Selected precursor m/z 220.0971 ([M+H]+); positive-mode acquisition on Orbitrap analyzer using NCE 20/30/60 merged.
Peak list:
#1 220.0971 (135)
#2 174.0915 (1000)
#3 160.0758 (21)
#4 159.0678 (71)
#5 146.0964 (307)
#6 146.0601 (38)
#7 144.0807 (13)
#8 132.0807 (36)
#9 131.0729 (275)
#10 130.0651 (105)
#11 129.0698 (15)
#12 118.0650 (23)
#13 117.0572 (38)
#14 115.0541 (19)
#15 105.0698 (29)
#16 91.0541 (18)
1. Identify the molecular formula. C12H13NO3
2. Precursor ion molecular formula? C12H14NO3+
3. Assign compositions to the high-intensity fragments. 174.0915 C11H12NO+; 159.0678 C10H9NO+; 146.0964 C10H12N+; 146.0601 C9H8NO+; 132.0807 C9H10N+; 131.0729 C9H9N+; 130.0651 C9H8N+; 117.0572 C8H7N+
4. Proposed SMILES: CN1C(=O)CC(C)(C(=O)O)c2ccccc21
